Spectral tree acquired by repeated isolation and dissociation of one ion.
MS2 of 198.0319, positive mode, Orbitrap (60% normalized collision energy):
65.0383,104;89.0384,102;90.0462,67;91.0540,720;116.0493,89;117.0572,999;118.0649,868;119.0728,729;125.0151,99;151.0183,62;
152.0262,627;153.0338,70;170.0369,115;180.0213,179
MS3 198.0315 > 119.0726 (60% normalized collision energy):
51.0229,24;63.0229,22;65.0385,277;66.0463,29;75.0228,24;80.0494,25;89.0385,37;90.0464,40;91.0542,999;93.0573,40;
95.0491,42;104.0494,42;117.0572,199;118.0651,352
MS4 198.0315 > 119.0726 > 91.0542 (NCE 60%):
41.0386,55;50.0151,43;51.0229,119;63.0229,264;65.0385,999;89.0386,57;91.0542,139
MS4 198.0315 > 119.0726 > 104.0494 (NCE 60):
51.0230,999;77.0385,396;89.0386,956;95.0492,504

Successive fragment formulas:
C9H9ClNO2+ -(CClO2)-> C8H9N+ -(CH2N)-> C7H7+
C9H9ClNO2+ -(CClO2)-> C8H9N+ -(CH3)-> C7H6N+
Question: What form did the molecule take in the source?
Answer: [M+H]+
Question: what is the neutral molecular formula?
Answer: C9H8ClNO2
Question: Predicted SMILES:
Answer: O=C(O)c1cc2c(cc1Cl)NCC2
